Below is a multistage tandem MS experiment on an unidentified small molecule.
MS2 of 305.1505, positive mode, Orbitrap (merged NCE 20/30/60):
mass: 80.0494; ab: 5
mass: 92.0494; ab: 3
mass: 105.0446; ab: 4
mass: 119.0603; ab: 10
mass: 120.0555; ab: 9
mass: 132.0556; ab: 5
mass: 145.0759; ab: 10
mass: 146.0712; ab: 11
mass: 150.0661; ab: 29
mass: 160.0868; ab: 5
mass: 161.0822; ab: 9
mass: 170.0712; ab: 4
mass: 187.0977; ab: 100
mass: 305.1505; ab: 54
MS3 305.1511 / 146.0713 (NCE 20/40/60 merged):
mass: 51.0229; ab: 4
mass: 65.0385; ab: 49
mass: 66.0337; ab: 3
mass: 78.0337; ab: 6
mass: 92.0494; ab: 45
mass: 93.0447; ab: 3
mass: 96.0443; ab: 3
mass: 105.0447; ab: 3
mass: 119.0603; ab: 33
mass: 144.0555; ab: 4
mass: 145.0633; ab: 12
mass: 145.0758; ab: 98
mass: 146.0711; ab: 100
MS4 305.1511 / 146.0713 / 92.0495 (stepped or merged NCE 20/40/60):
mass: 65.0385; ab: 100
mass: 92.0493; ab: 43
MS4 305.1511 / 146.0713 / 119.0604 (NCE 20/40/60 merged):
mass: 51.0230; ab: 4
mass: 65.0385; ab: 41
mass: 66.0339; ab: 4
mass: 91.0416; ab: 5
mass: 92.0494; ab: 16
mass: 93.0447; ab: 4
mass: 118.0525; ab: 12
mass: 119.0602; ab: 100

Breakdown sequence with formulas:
C17H17N6+, minus C9H9N3 gives C8H8N3+, minus C2H2N2 gives C6H6N+
C17H17N6+, minus C9H9N3 gives C8H8N3+, minus CHN gives C7H7N2+
So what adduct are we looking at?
[M+H]+
What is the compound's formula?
C17H16N6
Structure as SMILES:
Cc1cc2c(N3CC(n4cnc5ccccc54)C3)nccn2n1
